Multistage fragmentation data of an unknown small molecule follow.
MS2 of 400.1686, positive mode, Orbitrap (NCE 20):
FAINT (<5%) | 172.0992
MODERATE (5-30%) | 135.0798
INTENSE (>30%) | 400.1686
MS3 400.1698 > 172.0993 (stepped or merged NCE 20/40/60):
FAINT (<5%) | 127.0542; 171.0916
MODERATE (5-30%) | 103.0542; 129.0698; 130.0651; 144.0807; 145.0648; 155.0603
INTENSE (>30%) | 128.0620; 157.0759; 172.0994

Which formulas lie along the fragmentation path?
C21H26N3O3S+ -(C10H14NO3S)-> C11H12N2+
{"adduct": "[M+H]+", "formula": "C21H25N3O3S", "smiles": "c1cc(-c2ccc(CCNS(=O)(=O)CCc3ccc(OC)cc3)cc2)n(C)n1"}
